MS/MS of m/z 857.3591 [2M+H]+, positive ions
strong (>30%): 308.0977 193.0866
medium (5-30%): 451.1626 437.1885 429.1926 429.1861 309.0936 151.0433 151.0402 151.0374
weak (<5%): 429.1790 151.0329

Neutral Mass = 428.1770
Formula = C23H28N2O4S
Fragments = 193.0866 C11H13O3+; 151.0402 C8H7O3+
Smiles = N(C(=O)C1CSCN1C(=O)c1ccc(OC(C)C)c(OC)c1)c1ccc(C)c(C)c1
Name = N-(3,4-dimethylphenyl)-3-[3-methoxy-4-(propan-2-yloxy)benzoyl]-1,3-thiazolidine-4-carboxamide
Instrument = Bruker timsTOF Pro 2
Collision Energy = 20/40/60 eV combined
